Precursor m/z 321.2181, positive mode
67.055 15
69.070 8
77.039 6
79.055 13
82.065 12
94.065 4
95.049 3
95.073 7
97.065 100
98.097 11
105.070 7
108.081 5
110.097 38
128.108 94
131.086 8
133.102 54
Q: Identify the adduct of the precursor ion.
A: [M+H]+
Q: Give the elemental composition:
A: C18H28N2O3
Q: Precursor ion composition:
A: C18H29N2O3+
Q: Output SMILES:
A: Cc1cccc(C)c1CCNC(=O)N(C)CC1(O)CCOCC1
Q: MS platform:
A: Bruker timsTOF Pro 2
Q: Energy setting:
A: 40 eV
Q: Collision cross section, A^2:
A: 174.3
